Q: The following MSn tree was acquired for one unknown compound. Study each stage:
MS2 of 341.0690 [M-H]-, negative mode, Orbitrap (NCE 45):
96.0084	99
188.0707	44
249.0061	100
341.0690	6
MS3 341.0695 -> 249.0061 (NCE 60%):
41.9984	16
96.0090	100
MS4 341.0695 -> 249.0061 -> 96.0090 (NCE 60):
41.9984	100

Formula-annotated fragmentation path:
C18H14ClN2O3- -(C7H8)-> C11H6ClN2O3- -(C7H4ClNO)-> C4H2NO2-
Formula	C18H15ClN2O3
Smiles	C12CC1C1C=CC2C2C(=O)N(NC(=O)c3ccc(Cl)cc3)C(=O)C12
